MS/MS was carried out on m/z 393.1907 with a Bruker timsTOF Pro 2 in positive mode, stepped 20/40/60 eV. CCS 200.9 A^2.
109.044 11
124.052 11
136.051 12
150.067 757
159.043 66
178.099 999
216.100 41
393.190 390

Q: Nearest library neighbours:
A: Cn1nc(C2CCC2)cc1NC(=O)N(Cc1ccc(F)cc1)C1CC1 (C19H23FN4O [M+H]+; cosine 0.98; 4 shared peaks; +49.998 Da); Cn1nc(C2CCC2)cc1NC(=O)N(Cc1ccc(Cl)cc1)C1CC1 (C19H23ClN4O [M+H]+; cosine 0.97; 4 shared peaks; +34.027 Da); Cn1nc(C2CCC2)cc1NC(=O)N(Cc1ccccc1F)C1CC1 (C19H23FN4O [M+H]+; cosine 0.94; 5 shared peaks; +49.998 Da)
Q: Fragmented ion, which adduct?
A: [M+H]+
Q: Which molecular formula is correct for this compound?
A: C20H23F3N4O
Q: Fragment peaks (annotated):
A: 216.100 C11H13F3N+, 178.099 C9H12N3O+, 159.043 C8H6F3+, 150.067 C7H8N3O+
Q: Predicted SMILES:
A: C(F)(F)(F)c1ccc(CN(C(=O)Nc2cc(C3CCC3)nn2C)C2CC2)cc1
